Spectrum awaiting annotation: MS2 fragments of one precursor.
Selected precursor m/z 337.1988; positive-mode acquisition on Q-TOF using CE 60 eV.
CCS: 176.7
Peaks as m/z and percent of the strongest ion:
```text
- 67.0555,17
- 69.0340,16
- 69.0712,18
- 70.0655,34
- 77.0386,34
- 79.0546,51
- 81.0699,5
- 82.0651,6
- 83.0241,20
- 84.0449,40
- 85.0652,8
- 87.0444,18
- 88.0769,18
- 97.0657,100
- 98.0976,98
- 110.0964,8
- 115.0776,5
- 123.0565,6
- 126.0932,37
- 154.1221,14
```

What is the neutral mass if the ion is [M+H]+? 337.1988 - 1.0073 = 336.1915 Da.
Formula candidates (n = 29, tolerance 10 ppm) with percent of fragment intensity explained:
C15H24N6O3 +1.6 ppm, 99%
C13H26F2N6S +2.2 ppm, 94%
C13H21FN10 -5.8 ppm, 94%
C13H23F3N6O +8.9 ppm, 98%
C10H22F2N10O -9.2 ppm, 98%
Equal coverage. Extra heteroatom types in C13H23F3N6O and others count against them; C15H24N6O3 stands (+1.6 ppm, RDBE 7).
Sub-formulas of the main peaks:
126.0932 C7H12NO+, loss of C8H13N5O2
98.0976 C6H12N+, loss of C9H13N5O3
97.0657 C6H9O+, loss of C9H16N6O2
84.0449 C4H6NO+, loss of C11H19N5O2
79.0546 C6H7+, loss of C9H18N6O3
77.0386 C6H5+, loss of C9H20N6O3
70.0655 C4H8N+, loss of C11H17N5O3
Correct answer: CC1CN(C(=O)NCc2nnnn2C2CC2)CC2(CCCOC2)O1 with formula C15H24N6O3
